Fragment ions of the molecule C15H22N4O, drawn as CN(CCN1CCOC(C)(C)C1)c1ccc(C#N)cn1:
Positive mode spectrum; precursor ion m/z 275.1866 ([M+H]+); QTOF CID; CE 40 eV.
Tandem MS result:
**>30%** 160.088 [C9H10N3+]
**5-30%** 144.057 [C8H6N3+],119.061 [C7H7N2+]
**<5%** 132.057 [C7H6N3+],120.058
CCS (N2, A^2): 166.5
